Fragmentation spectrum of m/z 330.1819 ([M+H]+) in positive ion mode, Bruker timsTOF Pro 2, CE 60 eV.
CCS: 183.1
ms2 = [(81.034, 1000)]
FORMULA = C18H23N3O3
FRAGMENTS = 81.034 C5H5O+
SMILES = Cc1cc(C(=O)NC2CCCCNC2=O)c(C)n1Cc1ccco1
